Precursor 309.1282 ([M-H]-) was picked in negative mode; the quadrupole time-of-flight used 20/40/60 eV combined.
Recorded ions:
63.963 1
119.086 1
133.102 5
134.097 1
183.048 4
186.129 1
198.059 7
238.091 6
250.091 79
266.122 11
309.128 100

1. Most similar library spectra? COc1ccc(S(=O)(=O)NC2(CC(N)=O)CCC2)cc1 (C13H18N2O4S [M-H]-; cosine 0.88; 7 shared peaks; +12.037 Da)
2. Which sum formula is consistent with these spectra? C15H22N2O3S
3. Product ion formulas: 266.122 C14H20NO2S-; 250.091 C13H16NO2S-; 198.059 C9H12NO2S-
4. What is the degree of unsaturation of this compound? 6
5. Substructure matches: amide, sulfonamide, benzene ring
6. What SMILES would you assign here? c1cc(S(=O)(=O)NC2(CC(N)=O)CCC2)ccc1C(C)C
